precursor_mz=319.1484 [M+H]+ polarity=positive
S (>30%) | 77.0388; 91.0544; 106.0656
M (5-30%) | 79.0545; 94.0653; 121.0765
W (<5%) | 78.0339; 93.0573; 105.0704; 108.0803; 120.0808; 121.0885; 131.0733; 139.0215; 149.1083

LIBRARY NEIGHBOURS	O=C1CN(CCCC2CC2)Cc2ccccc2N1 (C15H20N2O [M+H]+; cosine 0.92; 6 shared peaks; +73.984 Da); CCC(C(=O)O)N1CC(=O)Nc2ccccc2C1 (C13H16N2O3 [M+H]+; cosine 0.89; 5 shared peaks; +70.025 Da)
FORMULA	C17H22N2O2S
FRAGMENTS	106.0656 C7H8N+, 94.0653 C6H8N+, 91.0544 C7H7+, 79.0545 C6H7+, 77.0388 C6H5+
GROUPS	sulfone, secondary amine, benzene ring, pyridine
SMILES	Cc1ccc(S(=O)(=O)CC(C)NCc2ccc(C)cn2)cc1
INSTRUMENT	Bruker timsTOF Pro 2
COLLISION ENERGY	60 eV
CCS	175.0
